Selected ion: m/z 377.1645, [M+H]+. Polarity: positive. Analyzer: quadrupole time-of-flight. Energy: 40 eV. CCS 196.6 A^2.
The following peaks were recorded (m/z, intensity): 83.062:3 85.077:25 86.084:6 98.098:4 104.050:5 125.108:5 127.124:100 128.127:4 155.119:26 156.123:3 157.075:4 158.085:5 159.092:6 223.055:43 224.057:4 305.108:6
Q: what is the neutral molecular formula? C18H24N4O3S
Inferred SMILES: CCC(CO)N1CCN(S(=O)(=O)c2cnc(-c3ccccc3)nc2)CC1
